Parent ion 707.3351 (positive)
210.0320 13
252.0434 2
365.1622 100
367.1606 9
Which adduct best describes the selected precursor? [2M+Na]+
Neutral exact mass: 342.1726
Give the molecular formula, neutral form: C15H26N4O3S
Assigned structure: n1c(S(=O)(=O)NCCC(=O)N2CCCCC2CC)cn(C)c1C
Instrument: Bruker timsTOF Pro 2
Collision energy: 60 eV
CCS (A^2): 257.1
